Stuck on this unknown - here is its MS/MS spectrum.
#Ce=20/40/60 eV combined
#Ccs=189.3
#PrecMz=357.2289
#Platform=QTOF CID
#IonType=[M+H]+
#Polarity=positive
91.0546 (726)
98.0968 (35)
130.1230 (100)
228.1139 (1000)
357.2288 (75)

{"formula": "C20H28N4O2", "smiles": "C(CNC(=O)N1CCCC(OC)CC1)c1nccn1Cc1ccccc1"}
